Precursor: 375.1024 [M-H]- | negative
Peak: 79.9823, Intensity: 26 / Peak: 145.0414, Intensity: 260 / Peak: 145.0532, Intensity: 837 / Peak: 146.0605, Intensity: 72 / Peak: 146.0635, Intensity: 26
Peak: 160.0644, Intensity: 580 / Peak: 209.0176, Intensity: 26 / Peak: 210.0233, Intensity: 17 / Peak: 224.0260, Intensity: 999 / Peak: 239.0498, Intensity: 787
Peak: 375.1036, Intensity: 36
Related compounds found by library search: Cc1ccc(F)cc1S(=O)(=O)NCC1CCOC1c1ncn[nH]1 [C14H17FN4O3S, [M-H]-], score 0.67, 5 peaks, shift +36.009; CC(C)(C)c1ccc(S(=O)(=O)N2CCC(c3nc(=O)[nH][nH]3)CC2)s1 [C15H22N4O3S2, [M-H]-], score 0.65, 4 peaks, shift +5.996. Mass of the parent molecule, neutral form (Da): 376.1093. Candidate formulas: C18H20N2O5S (+1.0 ppm), C11H17F5N6OS (-2.1 ppm), C21H25ClS2 (+2.8 ppm), C11H18ClFN10S (-3.3 ppm); 137 CHNOPSFCl formulas within 10 ppm. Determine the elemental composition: C18H20N2O5S. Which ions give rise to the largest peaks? 239.0498 C10H11N2O3S-; 224.0260 C9H8N2O3S-; 146.0605 C9H8NO-; 145.0532 C9H7NO-. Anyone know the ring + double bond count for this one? 10. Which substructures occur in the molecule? lactam; methoxy; sulfonamide; benzene ring. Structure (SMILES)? COc1cc(CNS(=O)(=O)c2ccc3c(c2)CC(=O)N3C)ccc1OC. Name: N-[(3,4-dimethoxyphenyl)methyl]-1-methyl-2-oxo-2,3-dihydro-1H-indole-5-sulfonamide. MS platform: Bruker timsTOF Pro 2. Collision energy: 40 eV. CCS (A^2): 183.1.
